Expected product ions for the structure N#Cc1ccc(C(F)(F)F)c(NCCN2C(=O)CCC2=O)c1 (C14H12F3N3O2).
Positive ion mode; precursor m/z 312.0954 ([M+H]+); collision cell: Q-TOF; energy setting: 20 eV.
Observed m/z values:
strong (>30%): 126.055
medium (5-30%): 98.060 112.040 173.052 252.077 272.084 292.090 312.096
